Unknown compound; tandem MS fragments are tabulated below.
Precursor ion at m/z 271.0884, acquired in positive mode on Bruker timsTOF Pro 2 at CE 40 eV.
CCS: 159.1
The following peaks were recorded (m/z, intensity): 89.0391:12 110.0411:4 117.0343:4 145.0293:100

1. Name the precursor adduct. [M+H]+
2. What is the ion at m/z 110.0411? C6H5FN+
3. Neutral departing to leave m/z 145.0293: C6H7FN2
4. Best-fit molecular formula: C15H11FN2O2
5. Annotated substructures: amide; benzene ring; pyridine; furan; aryl fluoride
6. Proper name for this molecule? N-[(3-fluoropyridin-2-yl)methyl]-1-benzofuran-3-carboxamide
7. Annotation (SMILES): O=C(NCc1ncccc1F)c1coc2ccccc12
